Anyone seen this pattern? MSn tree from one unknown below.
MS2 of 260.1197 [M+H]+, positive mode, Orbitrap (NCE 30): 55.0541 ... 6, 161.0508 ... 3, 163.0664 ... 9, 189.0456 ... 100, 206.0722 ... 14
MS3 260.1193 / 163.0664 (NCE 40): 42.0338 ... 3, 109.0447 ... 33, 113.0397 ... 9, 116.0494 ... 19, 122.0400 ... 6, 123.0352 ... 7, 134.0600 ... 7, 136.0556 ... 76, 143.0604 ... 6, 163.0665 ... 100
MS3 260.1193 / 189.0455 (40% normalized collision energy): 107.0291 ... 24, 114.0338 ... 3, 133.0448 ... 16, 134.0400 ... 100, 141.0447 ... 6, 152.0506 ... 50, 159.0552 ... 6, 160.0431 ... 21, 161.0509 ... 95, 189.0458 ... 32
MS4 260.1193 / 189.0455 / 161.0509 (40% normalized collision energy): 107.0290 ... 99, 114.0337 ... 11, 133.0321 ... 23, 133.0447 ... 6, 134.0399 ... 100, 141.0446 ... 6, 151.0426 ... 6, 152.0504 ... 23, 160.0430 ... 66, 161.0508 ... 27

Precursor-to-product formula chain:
C14H15FN3O+, minus C5H7NO gives C9H8FN2+
C14H15FN3O+, minus C4H9N gives C10H6FN2O+, minus CO gives C9H6FN2+
Q: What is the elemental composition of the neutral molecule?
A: C14H14FN3O
Q: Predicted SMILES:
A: O=C(NCC1CC1)c1cc(-c2ccn[nH]2)ccc1F
